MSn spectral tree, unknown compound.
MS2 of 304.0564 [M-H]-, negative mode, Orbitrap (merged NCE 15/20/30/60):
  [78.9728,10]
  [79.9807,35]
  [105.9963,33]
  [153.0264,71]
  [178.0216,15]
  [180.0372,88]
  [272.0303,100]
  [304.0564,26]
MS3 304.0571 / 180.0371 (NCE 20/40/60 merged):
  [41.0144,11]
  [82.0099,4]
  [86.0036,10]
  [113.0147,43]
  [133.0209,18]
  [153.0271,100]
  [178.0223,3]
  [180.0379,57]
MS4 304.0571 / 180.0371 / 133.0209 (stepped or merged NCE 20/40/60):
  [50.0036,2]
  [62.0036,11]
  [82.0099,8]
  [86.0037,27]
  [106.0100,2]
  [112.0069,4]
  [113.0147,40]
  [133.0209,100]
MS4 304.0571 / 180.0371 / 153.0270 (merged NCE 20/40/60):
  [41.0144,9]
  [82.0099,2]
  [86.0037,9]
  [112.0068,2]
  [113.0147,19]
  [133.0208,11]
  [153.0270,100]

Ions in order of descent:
C11H12F2N3O3S-, minus C3H8O3S gives C8H4F2N3-, minus CH2FN gives C7H2FN2-
C11H12F2N3O3S-, minus C3H8O3S gives C8H4F2N3-, minus CHN gives C7H3F2N2-
{"formula": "C11H13F2N3O3S", "smiles": "O=S(=O)(CCOC)NCc1nc2c(F)c(F)ccc2[nH]1", "name": "N-[(4,5-difluoro-1H-1,3-benzodiazol-2-yl)methyl]-2-methoxyethane-1-sulfonamide"}
